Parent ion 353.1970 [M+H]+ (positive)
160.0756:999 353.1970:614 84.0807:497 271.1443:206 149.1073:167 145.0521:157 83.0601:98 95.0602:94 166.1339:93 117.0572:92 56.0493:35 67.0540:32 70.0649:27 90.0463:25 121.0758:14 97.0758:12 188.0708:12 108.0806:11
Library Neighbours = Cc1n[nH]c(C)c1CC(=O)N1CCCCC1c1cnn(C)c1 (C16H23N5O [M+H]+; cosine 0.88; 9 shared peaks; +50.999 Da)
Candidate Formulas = C20H24N4O2 (-0.6 ppm), C17H28ClF3N2 (+1.2 ppm), C17H25FN4O3 (-3.8 ppm), C17H30F2O3S (+3.8 ppm); 19 CHNOPSFCl formulas within 5 ppm
Formula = C20H24N4O2
Smiles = n1(C)nccc1C1CCCCN1C(=O)Cc1c[nH]c2ccc(OC)cc12
Instrument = Orbitrap ID-X, MSn scans merged into one pseudo-MS2
Collision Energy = NCE 15/20/30/40/60 merged
